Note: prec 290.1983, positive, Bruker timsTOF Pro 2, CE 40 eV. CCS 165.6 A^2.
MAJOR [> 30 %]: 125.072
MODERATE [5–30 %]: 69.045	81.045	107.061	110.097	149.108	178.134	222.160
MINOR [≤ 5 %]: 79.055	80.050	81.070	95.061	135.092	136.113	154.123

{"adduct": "[M+H]+", "formula": "C15H23N5O", "smiles": "OC(CN1CCC(Cn2cccn2)CC1)Cn1cccn1"}
